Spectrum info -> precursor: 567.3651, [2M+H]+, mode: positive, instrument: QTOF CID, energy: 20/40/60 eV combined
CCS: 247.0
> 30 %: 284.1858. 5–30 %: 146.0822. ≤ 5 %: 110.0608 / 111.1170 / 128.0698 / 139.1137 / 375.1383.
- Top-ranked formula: C15H25NO4
- Determine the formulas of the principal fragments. 284.1858 C15H26NO4+, 146.0822 C6H12NO3+, 111.1170 C8H15+
- Which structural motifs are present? carboxylic acid; amide; alcohol; piperidine
- Proposed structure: O=C(CC1CCCCCC1)N1CCC(O)(C(=O)O)CC1
